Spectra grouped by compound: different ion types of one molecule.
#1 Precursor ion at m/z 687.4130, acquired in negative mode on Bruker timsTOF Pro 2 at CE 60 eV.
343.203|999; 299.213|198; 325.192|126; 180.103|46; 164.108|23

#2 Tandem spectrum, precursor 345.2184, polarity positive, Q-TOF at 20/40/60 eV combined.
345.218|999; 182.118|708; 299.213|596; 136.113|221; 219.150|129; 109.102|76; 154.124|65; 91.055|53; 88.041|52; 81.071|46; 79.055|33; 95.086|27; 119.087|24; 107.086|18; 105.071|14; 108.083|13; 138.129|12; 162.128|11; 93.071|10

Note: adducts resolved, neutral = 344.2101 from 687.4130 as [2M-H]-; 344.2111 from 345.2184 as [M+H]+.
{"formula": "C20H28N2O3", "fragments": "from the [M+H]+ precursor, 299.213 C19H27N2O+, 219.150 C13H19N2O+, 182.118 C10H16NO2+, 136.113 C9H14N+, 109.102 C8H13+", "smiles": "C1CCCC2CC(C(=O)O)N(CC(=O)NCCCc3ccccc3)C12"}
